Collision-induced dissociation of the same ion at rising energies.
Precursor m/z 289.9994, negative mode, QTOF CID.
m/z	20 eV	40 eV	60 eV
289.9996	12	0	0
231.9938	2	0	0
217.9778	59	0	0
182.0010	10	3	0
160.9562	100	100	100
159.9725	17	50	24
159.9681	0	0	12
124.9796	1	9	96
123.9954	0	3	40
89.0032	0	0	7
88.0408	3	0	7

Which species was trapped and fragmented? [M-H]-. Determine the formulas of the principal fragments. 217.9778 C8H6Cl2NO2-; 182.0010 C8H5ClNO2-; 160.9562 C6H3Cl2O-; 124.9796 C6H2ClO-. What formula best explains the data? C11H11Cl2NO4. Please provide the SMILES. N(CCC(=O)O)C(=O)COc1ccc(Cl)cc1Cl. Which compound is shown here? 3-[2-(2,4-dichlorophenoxy)acetamido]propanoic acid.
